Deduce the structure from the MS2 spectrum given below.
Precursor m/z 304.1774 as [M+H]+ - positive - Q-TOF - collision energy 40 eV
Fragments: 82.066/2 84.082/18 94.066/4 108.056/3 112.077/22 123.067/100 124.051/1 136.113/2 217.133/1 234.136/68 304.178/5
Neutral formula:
C15H21N5O2
Predicted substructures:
amide; piperidine; imidazole
Which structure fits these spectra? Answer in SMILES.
CC(C)C(=O)N1CCC(c2nc(-c3nccn3C)no2)CC1
